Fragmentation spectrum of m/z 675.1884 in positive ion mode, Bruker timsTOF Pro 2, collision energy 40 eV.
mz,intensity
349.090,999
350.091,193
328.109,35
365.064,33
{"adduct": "[2M+Na]+", "formula": "C14H13F3N4O2", "precursor_ion": "C28H26F6N8NaO4+"}
